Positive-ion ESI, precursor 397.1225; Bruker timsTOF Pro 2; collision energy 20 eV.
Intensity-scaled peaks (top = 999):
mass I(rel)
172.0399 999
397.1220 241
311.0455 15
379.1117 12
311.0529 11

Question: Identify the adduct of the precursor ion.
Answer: [M+H]+
Question: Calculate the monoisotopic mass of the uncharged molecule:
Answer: 396.1144
Question: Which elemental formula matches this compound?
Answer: C21H20N2O4S
Question: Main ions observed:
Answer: 172.0399 C10H6NO2+
Question: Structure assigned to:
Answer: N-[3-(cyclopentanesulfonyl)phenyl]-2-oxo-1,2-dihydroquinoline-3-carboxamide
Question: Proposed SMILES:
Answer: O=C(Nc1cccc(S(=O)(=O)C2CCCC2)c1)c1cc2ccccc2[nH]c1=O
